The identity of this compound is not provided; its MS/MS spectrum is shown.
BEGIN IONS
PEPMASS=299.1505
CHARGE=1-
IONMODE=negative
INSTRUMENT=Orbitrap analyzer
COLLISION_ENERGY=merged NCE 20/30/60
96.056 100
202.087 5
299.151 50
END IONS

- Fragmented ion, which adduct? [M-H]-
- Composition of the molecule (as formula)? C16H20N4O2
- Compound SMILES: N(C(=O)CC(C)n1nc(C)nc1C)c1cccc(C(C)=O)c1
